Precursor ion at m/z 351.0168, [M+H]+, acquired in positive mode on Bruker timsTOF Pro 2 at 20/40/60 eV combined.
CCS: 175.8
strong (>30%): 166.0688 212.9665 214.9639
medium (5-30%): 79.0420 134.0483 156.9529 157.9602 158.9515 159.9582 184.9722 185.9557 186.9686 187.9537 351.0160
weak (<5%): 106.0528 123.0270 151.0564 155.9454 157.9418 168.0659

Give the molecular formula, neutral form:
C15H15BrN2OS
Deduced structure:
CCC1c2ccsc2CCN1C(=O)c1cncc(Br)c1
